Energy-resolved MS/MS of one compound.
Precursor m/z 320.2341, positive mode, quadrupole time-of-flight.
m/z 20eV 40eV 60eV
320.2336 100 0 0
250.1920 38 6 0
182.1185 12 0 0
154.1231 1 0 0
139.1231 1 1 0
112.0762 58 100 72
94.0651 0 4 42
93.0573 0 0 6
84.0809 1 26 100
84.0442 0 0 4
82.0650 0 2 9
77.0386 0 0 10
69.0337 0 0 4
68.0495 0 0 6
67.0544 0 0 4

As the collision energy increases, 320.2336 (C18H30N3O2+) gives way to 84.0809 (C5H10N+) as the dominant ion.
- which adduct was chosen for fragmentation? [M+H]+
- Which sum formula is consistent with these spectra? C18H29N3O2
- Structure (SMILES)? CC(C)C(=O)N1CCC(C(=O)N(CCC#N)CC2CCC2)CC1
